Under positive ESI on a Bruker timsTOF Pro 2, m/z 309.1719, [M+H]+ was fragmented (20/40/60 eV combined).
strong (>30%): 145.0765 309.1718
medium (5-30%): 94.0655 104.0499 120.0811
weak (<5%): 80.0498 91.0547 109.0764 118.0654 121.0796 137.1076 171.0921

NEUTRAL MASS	308.1637
PRECURSOR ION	C18H21N4O+
FRAGMENTS	145.0765 C9H9N2+, 94.0655 C6H8N+
FORMULA	C18H20N4O
RDBE	11
GROUPS	amide; benzene ring; imidazole
SMILES	CC(C(=O)NCCn1cccc1)n1ccnc1-c1ccccc1
